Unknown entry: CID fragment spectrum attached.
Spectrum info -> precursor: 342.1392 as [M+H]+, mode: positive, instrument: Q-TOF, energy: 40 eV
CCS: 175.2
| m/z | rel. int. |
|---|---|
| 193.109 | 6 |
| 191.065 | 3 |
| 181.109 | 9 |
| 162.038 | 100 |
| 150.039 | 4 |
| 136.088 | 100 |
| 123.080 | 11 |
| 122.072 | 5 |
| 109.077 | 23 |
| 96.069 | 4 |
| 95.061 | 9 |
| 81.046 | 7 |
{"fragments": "181.109 C8H13N4O+; 162.038 C9H8NS+; 136.088 C7H10N3+; 109.077 C6H9N2+; 95.061 C5H7N2+", "formula": "C17H19N5OS", "smiles": "c1cccc2sc(CCNC(=O)CN3CCn4cncc4C3)nc12"}
